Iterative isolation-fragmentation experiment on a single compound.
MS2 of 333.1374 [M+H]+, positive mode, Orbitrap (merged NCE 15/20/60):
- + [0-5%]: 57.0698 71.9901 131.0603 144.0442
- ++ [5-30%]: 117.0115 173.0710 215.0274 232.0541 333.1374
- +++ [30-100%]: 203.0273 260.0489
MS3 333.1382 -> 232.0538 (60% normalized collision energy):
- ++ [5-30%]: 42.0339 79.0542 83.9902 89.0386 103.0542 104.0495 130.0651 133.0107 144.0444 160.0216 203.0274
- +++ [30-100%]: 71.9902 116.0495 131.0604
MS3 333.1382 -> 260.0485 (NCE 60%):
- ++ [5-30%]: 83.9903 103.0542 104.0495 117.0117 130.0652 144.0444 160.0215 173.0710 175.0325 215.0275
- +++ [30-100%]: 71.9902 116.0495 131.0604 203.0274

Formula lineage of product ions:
C16H21N4O2S+ -(C5H11NO)-> C11H10N3OS+
C16H21N4O2S+ -(C4H11N)-> C12H10N3O2S+
Formula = C16H20N4O2S
Smiles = CC(C)(C)NC(=O)CSc1nc(=O)c(-c2ccccc2)c(N)[nH]1
